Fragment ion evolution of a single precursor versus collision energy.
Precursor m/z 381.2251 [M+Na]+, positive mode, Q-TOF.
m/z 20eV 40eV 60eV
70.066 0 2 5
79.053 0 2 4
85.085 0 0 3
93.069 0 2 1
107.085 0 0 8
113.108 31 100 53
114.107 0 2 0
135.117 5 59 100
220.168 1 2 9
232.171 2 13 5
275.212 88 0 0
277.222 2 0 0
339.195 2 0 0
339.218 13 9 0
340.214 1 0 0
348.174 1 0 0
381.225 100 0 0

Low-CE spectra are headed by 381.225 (C20H30N4NaO2+); high-CE spectra are headed by 135.117 (C10H15+).
FRAGMENTS: 339.218 C20H27N4O+, 275.212 C17H27N2O+, 232.171 C15H22NO+, 135.117 C10H15+, 113.108 C6H13N2+
FORMULA: C20H30N4O2
SMILES: Cc1nc(CN2CCCN(C(=O)C3C4CC5CC(C4)CC3C5)CC2)no1
NAME: 1-(adamantane-2-carbonyl)-4-[(5-methyl-1,2,4-oxadiazol-3-yl)methyl]-1,4-diazepane
